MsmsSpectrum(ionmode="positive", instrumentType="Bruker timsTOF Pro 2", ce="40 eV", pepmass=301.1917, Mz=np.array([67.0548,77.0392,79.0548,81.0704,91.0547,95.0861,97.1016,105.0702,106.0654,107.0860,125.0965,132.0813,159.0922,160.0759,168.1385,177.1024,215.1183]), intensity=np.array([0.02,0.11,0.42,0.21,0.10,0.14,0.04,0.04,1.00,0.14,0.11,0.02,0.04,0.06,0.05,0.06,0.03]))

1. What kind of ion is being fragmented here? [M+H]+
2. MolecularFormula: C18H24N2O2
3. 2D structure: O=C1C(NC2CCCC3OCCC23)CCN1c1ccccc1
